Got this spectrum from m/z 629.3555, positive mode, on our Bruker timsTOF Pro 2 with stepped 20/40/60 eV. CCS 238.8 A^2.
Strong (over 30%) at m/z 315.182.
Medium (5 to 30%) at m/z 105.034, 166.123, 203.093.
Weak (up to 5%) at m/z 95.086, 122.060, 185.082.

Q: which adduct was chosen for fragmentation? [2M+H]+. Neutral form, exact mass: 314.1743. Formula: C17H22N4O2. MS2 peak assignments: 315.182 C17H23N4O2+; 203.093 C10H11N4O+; 105.034 C7H5O+; 95.086 C7H11+. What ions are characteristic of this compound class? 105.034 = benzoyl. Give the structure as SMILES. O=C(NCc1cn(C2CCCCCC2O)nn1)c1ccccc1.
